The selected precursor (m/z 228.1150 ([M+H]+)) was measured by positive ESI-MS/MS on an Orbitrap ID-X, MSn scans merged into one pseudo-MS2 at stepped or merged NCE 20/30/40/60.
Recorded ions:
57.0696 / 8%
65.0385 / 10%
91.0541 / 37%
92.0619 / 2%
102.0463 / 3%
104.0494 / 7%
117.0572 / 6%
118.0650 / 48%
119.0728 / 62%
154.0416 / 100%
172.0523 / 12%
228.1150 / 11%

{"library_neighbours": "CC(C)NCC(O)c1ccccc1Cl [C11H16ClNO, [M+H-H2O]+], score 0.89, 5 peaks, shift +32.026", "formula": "C12H18ClNO", "class": "Halobenzenes", "smiles": "CC(C)(C)NCC(O)c1ccccc1Cl"}
